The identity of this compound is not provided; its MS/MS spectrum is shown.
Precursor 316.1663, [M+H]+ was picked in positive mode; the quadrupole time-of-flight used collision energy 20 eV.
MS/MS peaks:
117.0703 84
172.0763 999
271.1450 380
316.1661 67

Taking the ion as [M+H]+, the neutral mass is 316.1663 - 1.0073 = 315.1590 Da.
There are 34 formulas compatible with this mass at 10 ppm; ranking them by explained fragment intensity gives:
C8H23FN7O3P +2.0 ppm, 100%
C17H21N3O3 +2.3 ppm, 100%
C9H23ClFN7O2 +1.4 ppm, 94%
C8H26N7O2PS -5.1 ppm, 74%
C10H18FN9O2 +7.2 ppm, 74%
Coverage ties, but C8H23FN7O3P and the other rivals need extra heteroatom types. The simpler C17H21N3O3 is right (+2.3 ppm; RDBE 9).
Fragment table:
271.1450 C16H19N2O2+, loss of formamide (or NH3 + CO) (CH3NO)
172.0763 C11H10NO+, loss of C6H12N2O2
Q: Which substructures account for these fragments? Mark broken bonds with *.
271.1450 *C1CC(OC)CN1Cc1ncc(-c2ccc(C)cc2)o1
172.0763 *Cc1ncc(-c2ccc(C)cc2)o1
In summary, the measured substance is COC1CC(C(N)=O)N(Cc2ncc(-c3ccc(C)cc3)o2)C1, of composition C17H21N3O3.
Be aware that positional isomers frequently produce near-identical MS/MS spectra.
